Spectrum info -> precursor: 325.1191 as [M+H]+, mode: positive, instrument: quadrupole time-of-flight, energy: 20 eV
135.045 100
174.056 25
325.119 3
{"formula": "C18H16N2O4", "smiles": "O=C1CCc2cc(C(=O)NCc3ccc4c(c3)OCO4)ccc2N1"}
